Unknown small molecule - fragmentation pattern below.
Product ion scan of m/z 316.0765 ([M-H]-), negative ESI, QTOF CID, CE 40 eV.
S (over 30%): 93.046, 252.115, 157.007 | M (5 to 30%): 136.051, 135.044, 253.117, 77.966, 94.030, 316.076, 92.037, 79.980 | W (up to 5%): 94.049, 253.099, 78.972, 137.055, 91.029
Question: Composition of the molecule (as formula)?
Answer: C15H15N3O3S
Question: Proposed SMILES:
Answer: NS(=O)(=O)c1ccc(C(=O)NC2CCc3ccccc32)nc1
